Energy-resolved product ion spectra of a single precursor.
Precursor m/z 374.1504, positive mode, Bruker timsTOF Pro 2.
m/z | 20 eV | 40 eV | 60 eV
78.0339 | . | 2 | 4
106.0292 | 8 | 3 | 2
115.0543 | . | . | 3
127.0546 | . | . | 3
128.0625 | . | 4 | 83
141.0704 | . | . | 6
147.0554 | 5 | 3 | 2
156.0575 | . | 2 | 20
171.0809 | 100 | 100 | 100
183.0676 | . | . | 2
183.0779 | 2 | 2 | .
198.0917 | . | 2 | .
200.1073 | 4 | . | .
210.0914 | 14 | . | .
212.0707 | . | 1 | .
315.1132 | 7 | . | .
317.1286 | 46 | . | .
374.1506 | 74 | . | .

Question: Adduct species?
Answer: [M+H]+
Question: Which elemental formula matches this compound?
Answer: C22H19N3O3
Question: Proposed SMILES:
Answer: COc1ccc2cc(CN(C)C(=O)c3cc(-c4cccnc4)on3)ccc2c1
